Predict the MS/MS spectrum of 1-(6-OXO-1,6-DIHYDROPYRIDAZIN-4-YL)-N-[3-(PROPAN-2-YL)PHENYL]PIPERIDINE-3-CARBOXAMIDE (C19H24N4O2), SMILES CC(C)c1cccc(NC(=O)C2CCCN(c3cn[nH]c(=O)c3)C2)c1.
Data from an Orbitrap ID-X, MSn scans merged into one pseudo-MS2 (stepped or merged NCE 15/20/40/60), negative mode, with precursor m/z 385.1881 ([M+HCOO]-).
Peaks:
41.9982 56 CNO-
44.9977 26
83.0248 61
134.0970 247 C9H12N-
136.0510 323 C6H6N3O-
177.0669 32 C9H9N2O2-
178.0978 27 C9H12N3O-
192.0777 255 C9H10N3O2-
201.1032 44 C12H13N2O-
269.1657 103
296.1765 40
339.1823 999 C19H23N4O2-
